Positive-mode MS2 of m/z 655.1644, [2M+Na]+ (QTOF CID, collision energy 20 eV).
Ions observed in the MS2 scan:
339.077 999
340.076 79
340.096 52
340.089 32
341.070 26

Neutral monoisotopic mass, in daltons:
316.0882
Give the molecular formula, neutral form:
C16H16N2O3S
